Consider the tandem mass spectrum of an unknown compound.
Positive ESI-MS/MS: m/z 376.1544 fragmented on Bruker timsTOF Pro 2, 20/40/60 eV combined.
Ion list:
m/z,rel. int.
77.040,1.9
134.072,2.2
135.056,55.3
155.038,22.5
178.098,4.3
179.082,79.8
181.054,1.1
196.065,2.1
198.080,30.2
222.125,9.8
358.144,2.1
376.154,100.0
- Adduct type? [M+H]+
- Which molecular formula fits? C18H22ClN5O2
- Structure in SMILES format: CC1Cc2c(C(=O)N3CCN(c4ccc(Cl)cn4)CC3)n[nH]c2C(C)O1
- Compound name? rac-1-(5-chloropyridin-2-yl)-4-[(5R,7S)-5,7-dimethyl-1H,4H,5H,7H-pyrano[3,4-c]pyrazole-3-carbonyl]piperazine
